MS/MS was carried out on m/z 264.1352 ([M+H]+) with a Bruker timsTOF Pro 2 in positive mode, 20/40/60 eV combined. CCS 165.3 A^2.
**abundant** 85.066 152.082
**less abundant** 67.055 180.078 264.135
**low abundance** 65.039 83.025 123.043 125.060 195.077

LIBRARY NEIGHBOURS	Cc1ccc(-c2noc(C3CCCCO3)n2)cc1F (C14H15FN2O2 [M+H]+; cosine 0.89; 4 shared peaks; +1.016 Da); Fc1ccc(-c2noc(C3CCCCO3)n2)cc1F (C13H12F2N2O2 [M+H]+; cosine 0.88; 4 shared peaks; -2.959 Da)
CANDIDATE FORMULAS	C11H22NO4P (-2.7 ppm), C12H22ClNO3 (-3.4 ppm), C13H17N3O3 (+3.5 ppm), C11H19F2N3S (+4.4 ppm), C11H14FN7 (-5.9 ppm); 11 CHNOPSFCl formulas within 10 ppm
FORMULA	C13H17N3O3
FRAGMENTS	152.082 C7H10N3O+; 85.066 C5H9O+; 67.055 C5H7+
SMILES	CCCc1nc(-c2noc(C3CCCCO3)n2)co1
NAME	5-(oxan-2-yl)-3-(2-propyl-1,3-oxazol-4-yl)-1,2,4-oxadiazole
